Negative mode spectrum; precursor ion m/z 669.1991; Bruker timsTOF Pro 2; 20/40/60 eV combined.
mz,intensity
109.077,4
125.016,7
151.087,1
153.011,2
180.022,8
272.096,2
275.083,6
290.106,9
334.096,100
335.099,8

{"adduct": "[2M-H]-", "neutral_mass": "335.1037", "formula": "C16H18ClN3O3", "groups": "carboxylic acid; amide; benzene ring; pyrazole; aryl chloride", "smiles": "CCc1cc(C(=O)N(CC(=O)O)Cc2ccc(Cl)cc2)n(C)n1"}
